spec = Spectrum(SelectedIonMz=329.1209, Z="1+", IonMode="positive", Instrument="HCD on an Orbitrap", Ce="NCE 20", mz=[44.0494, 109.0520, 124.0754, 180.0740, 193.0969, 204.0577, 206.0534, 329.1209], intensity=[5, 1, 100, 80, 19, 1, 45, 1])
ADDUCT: [M+H]+
FORMULA: C14H15F3N4O2
FRAGMENTS: 206.0534 C7H7F3N3O+, 180.0740 C6H9F3N3+, 124.0754 C7H10NO+
SMILES: COc1cccc(NC(=O)NCCn2ccc(C(F)(F)F)n2)c1
